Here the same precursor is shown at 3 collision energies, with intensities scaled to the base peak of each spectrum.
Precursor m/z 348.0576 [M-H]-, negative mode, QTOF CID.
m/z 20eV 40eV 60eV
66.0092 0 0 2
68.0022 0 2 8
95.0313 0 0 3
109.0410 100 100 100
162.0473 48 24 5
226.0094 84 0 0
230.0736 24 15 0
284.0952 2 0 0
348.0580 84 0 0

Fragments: 226.0094 C8H5FN3O2S-; 162.0473 C8H5FN3-; 109.0410 C5H5N2O-
Formula: C14H12FN5O3S
Smiles: O=S(=O)(Cc1noc(C2CC2)n1)c1nnc(-c2ccccc2F)[nH]1
